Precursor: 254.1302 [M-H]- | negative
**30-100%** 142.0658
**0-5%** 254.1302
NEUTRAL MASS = 255.1372
CANDIDATE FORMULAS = C7H19ClFN7 (+0.1 ppm), C15H17N3O (+1.2 ppm), C12H18FN3O2 (-3.2 ppm), C7H21N5O3S (+3.8 ppm)
FORMULA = C15H17N3O
GROUPS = secondary amine, urea, benzene ring, pyrrolidine
SMILES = O=C(Nc1cccc2ccccc12)NC1CCNC1
INSTRUMENT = Orbitrap ID-X
COLLISION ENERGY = 20% (normalized)
